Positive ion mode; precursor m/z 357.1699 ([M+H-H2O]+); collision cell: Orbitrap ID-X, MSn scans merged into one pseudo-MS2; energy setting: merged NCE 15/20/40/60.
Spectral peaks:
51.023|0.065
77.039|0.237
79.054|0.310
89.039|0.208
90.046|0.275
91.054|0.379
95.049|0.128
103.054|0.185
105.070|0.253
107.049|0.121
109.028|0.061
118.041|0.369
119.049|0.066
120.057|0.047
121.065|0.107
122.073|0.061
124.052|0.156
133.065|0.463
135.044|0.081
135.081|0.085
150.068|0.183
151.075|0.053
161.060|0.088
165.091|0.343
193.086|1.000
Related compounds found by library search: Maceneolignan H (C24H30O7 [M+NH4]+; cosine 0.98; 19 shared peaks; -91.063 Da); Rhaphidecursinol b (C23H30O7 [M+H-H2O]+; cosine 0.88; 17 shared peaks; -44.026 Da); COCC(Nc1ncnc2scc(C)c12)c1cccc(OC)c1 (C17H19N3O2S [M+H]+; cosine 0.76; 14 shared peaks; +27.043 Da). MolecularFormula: C21H26O6. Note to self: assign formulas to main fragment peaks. 193.086 C11H13O3+; 133.065 C9H9O+; 91.054 C7H7+. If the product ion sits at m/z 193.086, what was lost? C10H12O2. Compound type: Lignans, neolignans and related compounds. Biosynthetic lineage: Shikimates and Phenylpropanoids / Lignans. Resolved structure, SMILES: C=CCc1cc(OC)c(OC(C)C(O)c2ccc(O)c(OC)c2)c(OC)c1. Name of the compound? Myrislignan. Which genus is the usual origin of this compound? Myristica.
